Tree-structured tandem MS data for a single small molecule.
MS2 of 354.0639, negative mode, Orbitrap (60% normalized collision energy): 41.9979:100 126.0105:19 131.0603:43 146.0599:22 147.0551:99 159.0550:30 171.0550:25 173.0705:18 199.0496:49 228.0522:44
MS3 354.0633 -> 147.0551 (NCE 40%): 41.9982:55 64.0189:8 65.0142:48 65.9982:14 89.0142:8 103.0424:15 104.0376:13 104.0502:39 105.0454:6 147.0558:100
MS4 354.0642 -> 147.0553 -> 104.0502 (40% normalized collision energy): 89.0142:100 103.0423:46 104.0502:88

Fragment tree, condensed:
C18H13ClN3O3- -(C10H6ClNO2)-> C8H7N2O- -(CHNO)-> C7H6N-
Anyone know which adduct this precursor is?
[M-H]-
Molecular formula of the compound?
C18H14ClN3O3
Inferred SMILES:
C1C(=O)Nc2c(oc3nc(C)cc(C)c23)C(=O)N1c1cccc(Cl)c1
What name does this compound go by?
4-(3-chlorophenyl)-8,10-dimethyl-3,4-dihydro-1H-pyrido[3',2':4,5]furo[3,2-e][1,4]diazepine-2,5-dione
